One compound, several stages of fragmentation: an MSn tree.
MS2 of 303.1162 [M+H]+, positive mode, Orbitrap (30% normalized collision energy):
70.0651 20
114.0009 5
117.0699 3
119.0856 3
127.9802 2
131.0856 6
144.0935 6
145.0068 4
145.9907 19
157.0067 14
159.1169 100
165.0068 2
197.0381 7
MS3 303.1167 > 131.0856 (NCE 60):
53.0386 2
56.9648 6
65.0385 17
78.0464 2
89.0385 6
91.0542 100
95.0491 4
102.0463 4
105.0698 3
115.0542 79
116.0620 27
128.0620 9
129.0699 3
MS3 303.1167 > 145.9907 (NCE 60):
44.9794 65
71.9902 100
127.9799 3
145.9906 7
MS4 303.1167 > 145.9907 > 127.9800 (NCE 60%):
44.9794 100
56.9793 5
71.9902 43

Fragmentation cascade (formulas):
C16H19N2O2S+ -(C6H8N2O2S)-> C10H11+
{"formula": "C16H18N2O2S", "smiles": "Cc1cccc(C2CCCN2C(=O)c2csc(=O)[nH]2)c1C", "name": "4-[2-(2,3-dimethylphenyl)pyrrolidine-1-carbonyl]-2,3-dihydro-1,3-thiazol-2-one"}
